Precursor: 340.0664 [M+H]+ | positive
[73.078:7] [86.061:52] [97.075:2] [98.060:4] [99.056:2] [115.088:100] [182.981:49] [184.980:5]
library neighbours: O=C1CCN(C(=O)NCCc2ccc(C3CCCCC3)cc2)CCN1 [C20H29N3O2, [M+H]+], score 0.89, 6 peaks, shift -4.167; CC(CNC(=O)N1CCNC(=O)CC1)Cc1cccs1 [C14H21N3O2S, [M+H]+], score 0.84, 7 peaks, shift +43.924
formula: C14H18BrN3O2
smiles: Cc1ccc(Br)c(CNC(=O)N2CCNC(=O)CC2)c1
instrument: Bruker timsTOF Pro 2
collision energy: 20 eV
ccs: 164.4
